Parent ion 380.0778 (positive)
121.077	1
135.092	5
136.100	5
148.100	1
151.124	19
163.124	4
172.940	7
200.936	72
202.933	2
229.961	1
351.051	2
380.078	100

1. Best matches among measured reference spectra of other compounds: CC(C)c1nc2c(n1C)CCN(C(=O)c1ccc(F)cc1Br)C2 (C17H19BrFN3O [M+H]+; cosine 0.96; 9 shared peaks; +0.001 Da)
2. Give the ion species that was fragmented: [M+H]+
3. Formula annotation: C17H19BrFN3O
4. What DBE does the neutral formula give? 9
5. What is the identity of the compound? 5-(4-bromo-2-fluorobenzoyl)-1-methyl-2-(propan-2-yl)-1H,4H,5H,6H,7H-imidazo[4,5-c]pyridine
6. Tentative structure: CC(C)c1nc2c(n1C)CCN(C(=O)c1ccc(Br)cc1F)C2
7. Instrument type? Bruker timsTOF Pro 2
8. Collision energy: stepped 20/40/60 eV
9. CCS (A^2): 186.6
